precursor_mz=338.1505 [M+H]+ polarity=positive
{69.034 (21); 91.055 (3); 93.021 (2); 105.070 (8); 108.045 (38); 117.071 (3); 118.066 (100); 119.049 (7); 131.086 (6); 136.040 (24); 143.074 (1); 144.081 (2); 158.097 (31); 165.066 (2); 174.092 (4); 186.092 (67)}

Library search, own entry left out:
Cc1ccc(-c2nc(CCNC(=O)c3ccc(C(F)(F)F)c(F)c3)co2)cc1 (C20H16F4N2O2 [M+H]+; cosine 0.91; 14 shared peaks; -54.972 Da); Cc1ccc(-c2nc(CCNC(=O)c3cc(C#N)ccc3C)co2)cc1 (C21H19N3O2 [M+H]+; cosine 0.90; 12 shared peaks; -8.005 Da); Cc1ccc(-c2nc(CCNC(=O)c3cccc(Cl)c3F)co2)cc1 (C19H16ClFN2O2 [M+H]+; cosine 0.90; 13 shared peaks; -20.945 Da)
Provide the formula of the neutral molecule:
C19H19N3O3
Major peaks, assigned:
186.092 C12H12NO+, 158.097 C11H12N+, 136.040 C7H6NO2+, 118.066 C8H8N+, 108.045 C6H6NO+
Translate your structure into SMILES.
COc1ccc(C(=O)NCCc2coc(-c3ccc(C)cc3)n2)nc1
What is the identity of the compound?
5-methoxy-N-{2-[2-(4-methylphenyl)-1,3-oxazol-4-yl]ethyl}pyridine-2-carboxamide
MS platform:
Bruker timsTOF Pro 2
Collision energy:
40 eV
Collision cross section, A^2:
181.0
